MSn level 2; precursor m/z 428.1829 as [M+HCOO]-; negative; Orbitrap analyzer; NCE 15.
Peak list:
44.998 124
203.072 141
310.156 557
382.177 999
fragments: 382.177 C21H24N3O4-; 310.156 C18H20N3O2-; 203.072 C12H11O3-
neutral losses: CH2O2 (formic acid from the adduct) to 382.177
formula: C21H25N3O4
smiles: CC(Oc1ccc2c(CCC)cc(=O)oc2c1)C(=O)NCCCn1ccnc1
